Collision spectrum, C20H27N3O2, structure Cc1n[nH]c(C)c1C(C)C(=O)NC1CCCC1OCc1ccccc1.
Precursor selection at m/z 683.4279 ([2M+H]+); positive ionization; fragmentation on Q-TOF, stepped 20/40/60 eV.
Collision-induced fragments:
91.055  14 <C7H7+>, 123.093  7 <C7H11N2+>, 213.141  3, 234.161  13 <C13H20N3O+>, 342.218  100 <C20H28N3O2+>
Collision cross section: 264.1
